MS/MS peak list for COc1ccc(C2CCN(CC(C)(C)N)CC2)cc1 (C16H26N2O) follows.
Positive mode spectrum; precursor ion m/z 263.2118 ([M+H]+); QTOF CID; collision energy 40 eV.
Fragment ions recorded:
S (> 30 %): 112.1126 [C7H14N+],133.0655 [C9H9O+],246.1864 [C16H24NO+]. M (5–30 %): 84.0814 [C5H10N+],86.0968 [C5H12N+],91.0549 [C7H7+],121.0656 [C8H9O+],146.0734 [C10H10O+],147.0804 [C10H11O+],161.0970 [C11H13O+],188.1077 [C12H14NO+],192.1394 [C12H18NO+],202.1230 [C13H16NO+]. W (≤ 5 %): 105.0703 [C8H9+],118.0421 [C8H6O+],131.0495 [C9H7O+],160.0890 [C11H12O+],231.1625 [C15H21NO+].
CCS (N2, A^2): 167.6
